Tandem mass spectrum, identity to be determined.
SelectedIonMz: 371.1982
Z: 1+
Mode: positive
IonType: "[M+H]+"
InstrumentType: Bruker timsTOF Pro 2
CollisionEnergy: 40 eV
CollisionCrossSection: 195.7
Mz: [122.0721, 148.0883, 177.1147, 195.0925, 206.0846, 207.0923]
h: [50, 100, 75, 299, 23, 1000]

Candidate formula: C22H22N6
Output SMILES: c1cccc(-c2nc3ccccn3c2CN2CCN(c3ncccn3)CC2)c1
